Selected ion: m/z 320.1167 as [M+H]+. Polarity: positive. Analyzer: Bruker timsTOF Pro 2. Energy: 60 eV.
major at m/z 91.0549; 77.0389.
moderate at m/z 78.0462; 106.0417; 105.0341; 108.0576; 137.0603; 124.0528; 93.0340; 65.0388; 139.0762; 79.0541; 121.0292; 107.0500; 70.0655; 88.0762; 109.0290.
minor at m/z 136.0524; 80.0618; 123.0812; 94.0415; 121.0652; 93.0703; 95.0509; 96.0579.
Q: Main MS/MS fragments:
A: 106.0417 C7H6O+, 91.0549 C7H7+, 77.0389 C6H5+
Q: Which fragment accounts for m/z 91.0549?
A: C7H7+
Q: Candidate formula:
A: C13H21NO6S
Q: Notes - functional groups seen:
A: alcohol, methoxy, sulfonamide, benzene ring
Q: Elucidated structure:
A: COc1cc(S(=O)(=O)N(CCO)CCO)c(OC)cc1C
